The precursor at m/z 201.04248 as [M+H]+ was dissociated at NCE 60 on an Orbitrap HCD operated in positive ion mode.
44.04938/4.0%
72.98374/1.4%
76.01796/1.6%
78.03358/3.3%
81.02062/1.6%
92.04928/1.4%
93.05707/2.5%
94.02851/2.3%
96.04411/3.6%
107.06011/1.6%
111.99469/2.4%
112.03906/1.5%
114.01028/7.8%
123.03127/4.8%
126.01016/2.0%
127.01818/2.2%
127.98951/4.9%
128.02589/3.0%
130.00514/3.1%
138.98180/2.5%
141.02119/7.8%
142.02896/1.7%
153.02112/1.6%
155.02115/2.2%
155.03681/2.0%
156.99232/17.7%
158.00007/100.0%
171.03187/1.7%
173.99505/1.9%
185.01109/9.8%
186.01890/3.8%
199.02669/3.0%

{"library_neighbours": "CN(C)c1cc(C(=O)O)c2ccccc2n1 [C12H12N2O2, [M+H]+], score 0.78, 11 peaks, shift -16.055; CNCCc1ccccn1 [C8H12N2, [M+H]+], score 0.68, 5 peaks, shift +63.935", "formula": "C8H9ClN2O2", "smiles": "CN(C)c1ncc(C(=O)O)cc1Cl", "name": "5-chloro-6-(dimethylamino)pyridine-3-carboxylic acid"}
